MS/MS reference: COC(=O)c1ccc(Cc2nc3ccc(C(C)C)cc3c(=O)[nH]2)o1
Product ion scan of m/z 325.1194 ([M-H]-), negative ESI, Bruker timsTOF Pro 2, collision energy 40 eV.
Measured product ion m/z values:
200.094:10 200.098:5[C12H12N2O-] 215.120:7 221.072:25[C14H9N2O-] 222.078:17 225.102:8 237.104:100[C15H13N2O-] 265.098:28[C16H13N2O2-]
